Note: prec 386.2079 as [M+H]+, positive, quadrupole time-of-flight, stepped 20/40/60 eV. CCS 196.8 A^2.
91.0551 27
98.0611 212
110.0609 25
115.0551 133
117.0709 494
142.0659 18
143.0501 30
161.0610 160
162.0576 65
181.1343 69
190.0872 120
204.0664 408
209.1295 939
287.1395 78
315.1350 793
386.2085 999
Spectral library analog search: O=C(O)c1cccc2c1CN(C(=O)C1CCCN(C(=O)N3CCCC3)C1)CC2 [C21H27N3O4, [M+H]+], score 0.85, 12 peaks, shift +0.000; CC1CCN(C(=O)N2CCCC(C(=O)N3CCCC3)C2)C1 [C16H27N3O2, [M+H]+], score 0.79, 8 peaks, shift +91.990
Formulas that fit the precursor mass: C21H27N3O4 (+1.2 ppm), C24H26F3N (-2.9 ppm), C9H24F5N9O2 (+8.6 ppm); 63 CHNOPSFCl formulas within 10 ppm
Assigned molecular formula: C21H27N3O4
What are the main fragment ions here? 315.1350 C17H19N2O4+, 209.1295 C11H17N2O2+, 117.0709 C9H9+
What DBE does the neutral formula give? 10
Enter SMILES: C1C(C(=O)N2CCc3c(cccc3C(=O)O)C2)CCCN1C(=O)N1CCCC1
